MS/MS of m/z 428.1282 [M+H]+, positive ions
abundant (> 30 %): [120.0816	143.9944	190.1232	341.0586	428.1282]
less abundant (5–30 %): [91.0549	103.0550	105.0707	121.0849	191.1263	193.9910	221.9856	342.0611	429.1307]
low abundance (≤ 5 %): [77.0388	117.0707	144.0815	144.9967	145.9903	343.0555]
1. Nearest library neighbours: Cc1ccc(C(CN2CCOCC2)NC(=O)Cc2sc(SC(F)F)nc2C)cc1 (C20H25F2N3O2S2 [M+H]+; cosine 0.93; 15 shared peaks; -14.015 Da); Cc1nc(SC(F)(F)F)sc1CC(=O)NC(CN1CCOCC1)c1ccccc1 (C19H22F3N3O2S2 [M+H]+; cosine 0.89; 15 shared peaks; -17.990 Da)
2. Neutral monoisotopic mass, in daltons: 427.1200
3. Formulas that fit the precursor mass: C12H23FN7O5PS (+1.5 ppm), C19H23F2N3O2S2 (+2.2 ppm), C18H23Cl2N5O3 (+7.3 ppm); 219 CHNOPSFCl formulas within 10 ppm
4. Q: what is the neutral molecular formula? C19H23F2N3O2S2
5. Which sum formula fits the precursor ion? C19H24F2N3O2S2+
6. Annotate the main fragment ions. 343.0555 C17H15N2O2S2+, 341.0586 C15H15F2N2OS2+, 221.9856 C7H6F2NOS2+, 193.9910 C6H6F2NS2+, 77.0388 C6H5+
7. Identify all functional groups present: amide, tertiary amine, thioether, benzene ring, morpholine, thiazole
8. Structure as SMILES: Cc1nc(SC(F)F)sc1CC(=O)NC(CN1CCOCC1)c1ccccc1
9. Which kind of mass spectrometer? Bruker timsTOF Pro 2
10. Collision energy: stepped 20/40/60 eV
11. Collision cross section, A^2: 196.8
